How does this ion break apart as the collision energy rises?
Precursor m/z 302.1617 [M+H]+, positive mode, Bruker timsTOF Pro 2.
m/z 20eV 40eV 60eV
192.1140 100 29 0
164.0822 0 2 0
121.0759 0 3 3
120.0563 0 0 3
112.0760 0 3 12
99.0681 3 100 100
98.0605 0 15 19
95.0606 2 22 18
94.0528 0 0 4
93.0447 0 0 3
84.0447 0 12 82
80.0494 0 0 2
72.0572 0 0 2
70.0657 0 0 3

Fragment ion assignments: 192.1140 C10H14N3O+, 112.0760 C6H10NO+, 98.0605 C5H8NO+, 95.0606 C5H7N2+, 84.0447 C4H6NO+
Which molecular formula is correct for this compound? C15H19N5O2
Structure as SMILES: CC1OCCN(Cc2ncccn2)C1c1nc(C2CC2)no1
